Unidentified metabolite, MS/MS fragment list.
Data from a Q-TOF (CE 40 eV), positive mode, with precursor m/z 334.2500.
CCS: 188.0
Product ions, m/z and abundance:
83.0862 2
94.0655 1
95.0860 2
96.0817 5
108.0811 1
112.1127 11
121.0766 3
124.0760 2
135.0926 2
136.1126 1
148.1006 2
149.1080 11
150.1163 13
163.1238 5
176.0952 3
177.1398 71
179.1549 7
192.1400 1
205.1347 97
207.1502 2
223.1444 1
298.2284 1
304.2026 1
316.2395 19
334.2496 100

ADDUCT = [M+H]+
FORMULA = C19H31N3O2
GROUPS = amide, alcohol, pyrimidine
SMILES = CCC(C)c1nc(C)c(CC(=O)N2CCCC(C)(O)CC2)c(C)n1
NAME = 2-[2-(butan-2-yl)-4,6-dimethylpyrimidin-5-yl]-1-(4-hydroxy-4-methylazepan-1-yl)ethan-1-one
